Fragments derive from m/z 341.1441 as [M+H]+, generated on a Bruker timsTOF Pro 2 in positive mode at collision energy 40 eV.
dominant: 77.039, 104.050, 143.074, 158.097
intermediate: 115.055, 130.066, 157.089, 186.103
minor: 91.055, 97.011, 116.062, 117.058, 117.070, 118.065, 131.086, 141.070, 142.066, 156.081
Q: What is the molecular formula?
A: C18H20N4OS
Q: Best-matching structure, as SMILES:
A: CC(C)(NC(=O)CCc1cccs1)c1cn(-c2ccccc2)nn1
